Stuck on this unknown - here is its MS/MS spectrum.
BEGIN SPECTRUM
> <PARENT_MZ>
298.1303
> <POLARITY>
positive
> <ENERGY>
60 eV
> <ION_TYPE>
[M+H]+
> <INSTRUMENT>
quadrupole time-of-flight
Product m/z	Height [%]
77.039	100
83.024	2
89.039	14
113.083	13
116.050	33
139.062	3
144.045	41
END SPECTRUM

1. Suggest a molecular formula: C15H15N5O2
2. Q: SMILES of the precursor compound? Cc1onc(-c2ccccc2)c1C(=O)Nc1nnc(C)n1C
